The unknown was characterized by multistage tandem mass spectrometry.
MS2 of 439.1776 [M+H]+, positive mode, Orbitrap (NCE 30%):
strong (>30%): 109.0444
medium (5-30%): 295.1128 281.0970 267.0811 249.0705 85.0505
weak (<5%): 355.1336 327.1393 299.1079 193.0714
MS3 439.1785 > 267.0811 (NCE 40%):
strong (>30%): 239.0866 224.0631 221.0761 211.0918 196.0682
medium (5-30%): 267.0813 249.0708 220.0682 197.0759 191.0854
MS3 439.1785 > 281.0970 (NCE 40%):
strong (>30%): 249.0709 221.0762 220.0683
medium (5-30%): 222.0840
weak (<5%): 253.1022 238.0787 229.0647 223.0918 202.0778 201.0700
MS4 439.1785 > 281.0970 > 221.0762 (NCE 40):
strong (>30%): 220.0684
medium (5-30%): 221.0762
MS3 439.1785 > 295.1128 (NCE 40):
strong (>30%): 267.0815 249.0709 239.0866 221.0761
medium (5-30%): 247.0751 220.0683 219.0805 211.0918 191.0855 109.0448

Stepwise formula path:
C23H24FN4O4+ -(C5H10N4O2)-> C18H14FO2+ -(C2H4O2)-> C16H10F+
C23H24FN4O4+ -(C4H8N4O2)-> C19H16FO2+
1. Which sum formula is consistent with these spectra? C23H23FN4O4
2. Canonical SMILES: CCOc1cc(C2C(C(=O)OC)=C(C)Nc3ncnn32)ccc1OCc1ccccc1F
